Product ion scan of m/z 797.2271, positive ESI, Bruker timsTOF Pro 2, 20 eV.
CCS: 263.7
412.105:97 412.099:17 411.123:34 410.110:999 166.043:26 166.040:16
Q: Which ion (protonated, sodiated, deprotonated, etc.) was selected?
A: [2M+Na]+
Q: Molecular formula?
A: C18H21N5OS2
Q: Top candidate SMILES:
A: Cc1cccc(Cc2sc(NC(=O)N(C)Cc3nnc(C)s3)nc2C)c1
